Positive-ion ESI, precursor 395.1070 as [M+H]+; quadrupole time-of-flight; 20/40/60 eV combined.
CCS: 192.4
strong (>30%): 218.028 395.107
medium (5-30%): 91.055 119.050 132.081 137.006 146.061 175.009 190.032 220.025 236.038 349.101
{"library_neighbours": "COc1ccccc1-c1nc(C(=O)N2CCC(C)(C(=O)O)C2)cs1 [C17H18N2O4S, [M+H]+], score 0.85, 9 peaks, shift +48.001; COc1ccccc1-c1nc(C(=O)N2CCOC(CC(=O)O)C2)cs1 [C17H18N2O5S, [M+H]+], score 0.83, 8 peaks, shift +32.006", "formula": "C21H18N2O4S", "neutral_losses": "CH2O2 (formic acid (or H2O + CO)) to 349.101", "smiles": "COc1ccccc1-c1nc(C(=O)N2Cc3ccccc3CC2C(=O)O)cs1", "name": "2-[2-(2-methoxyphenyl)-1,3-thiazole-4-carbonyl]-1,2,3,4-tetrahydroisoquinoline-3-carboxylic acid"}
